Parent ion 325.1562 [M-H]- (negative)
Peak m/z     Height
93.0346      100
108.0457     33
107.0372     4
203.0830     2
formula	C19H22N2O3
smiles	c1[nH]c(C)cc(=O)c1C(=O)NC1CCCCC1Oc1ccccc1
instrument	Bruker timsTOF Pro 2
collision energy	60 eV
ccs	182.2
